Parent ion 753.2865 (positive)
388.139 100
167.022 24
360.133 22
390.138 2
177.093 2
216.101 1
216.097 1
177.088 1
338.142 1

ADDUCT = [2M+Na]+
FORMULA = C19H19N5O3
FRAGMENTS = 388.139 C19H19N5NaO3+
SMILES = COc1cc2c(cc1OC)CN(C(=O)c1ccccc1-n1cnnn1)CC2
NAME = 6,7-dimethoxy-2-[2-(1H-1,2,3,4-tetrazol-1-yl)benzoyl]-1,2,3,4-tetrahydroisoquinoline
INSTRUMENT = Bruker timsTOF Pro 2
COLLISION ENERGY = 40 eV
CCS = 260.9
